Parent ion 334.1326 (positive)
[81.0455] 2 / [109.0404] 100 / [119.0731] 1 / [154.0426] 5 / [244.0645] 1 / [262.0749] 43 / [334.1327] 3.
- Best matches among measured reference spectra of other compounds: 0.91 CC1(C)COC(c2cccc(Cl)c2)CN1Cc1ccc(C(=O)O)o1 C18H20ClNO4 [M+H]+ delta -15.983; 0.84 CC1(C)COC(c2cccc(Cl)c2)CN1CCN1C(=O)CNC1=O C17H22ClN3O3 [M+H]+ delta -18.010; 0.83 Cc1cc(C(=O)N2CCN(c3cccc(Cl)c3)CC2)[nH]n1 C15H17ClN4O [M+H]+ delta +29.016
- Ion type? [M+H]+
- Elemental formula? C17H20ClN3O2
- Structure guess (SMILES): c1(C)[nH]cnc1C(=O)N1CC(c2cccc(Cl)c2)OCC1(C)C
- Instrument: Bruker timsTOF Pro 2
- CE: 20/40/60 eV combined
- CCS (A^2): 175.7
